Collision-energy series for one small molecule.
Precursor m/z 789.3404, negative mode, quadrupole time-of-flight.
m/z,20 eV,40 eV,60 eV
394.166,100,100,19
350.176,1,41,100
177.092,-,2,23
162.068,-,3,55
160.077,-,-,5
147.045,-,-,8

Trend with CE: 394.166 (C23H24NO5-) dominant early, 350.176 (C22H24NO3-) dominant late.
{"adduct": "[2M-H]-", "fragments": "394.166 C23H24NO5-; 350.176 C22H24NO3-; 177.092 C11H13O2-; 162.068 C10H10O2-", "formula": "C23H25NO5", "smiles": "OC(=O)CC1c2cc(OC)c(OC)cc2CCN1C(=O)c1ccc2c(c1)CCC2", "name": "2-[2-(2,3-dihydro-1H-indene-5-carbonyl)-6,7-dimethoxy-1,2,3,4-tetrahydroisoquinolin-1-yl]acetic acid"}
